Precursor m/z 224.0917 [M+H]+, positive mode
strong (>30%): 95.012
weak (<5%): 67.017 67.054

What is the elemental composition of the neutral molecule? C11H13NO4. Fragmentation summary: 95.012 C5H3O2+. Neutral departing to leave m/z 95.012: C6H11NO2. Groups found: carboxylic acid; amide; piperidine; furan. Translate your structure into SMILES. O=C(O)C1CCN(C(=O)c2ccco2)CC1. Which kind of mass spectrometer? Orbitrap ID-X. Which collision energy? 60% (normalized).
